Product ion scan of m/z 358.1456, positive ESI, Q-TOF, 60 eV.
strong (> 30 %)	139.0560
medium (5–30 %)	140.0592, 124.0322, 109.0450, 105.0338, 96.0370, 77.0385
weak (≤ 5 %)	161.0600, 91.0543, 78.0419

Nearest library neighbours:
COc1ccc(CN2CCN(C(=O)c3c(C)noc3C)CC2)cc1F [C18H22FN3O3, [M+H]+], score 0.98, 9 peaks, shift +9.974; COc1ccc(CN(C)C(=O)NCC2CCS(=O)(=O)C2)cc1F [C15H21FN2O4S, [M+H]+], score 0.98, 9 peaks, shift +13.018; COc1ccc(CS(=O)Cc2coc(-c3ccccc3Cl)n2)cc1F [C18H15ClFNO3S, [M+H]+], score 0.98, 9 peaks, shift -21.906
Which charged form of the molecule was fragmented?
[M+H]+
Formulas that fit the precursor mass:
C20H20FNO4 (+1.9 ppm), C16H19N7OS (+3.2 ppm), C14H22F3NO6 (-4.5 ppm); 70 CHNOPSFCl formulas within 10 ppm
Neutral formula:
C20H20FNO4
Are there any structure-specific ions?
109.0450 = fluorobenzyl; 91.0543 = benzyl/tropylium; 77.0385 = phenyl
What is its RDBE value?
11
Suggested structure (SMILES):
COc1ccc2c(CC(=O)N(C)Cc3ccc(OC)c(F)c3)coc2c1
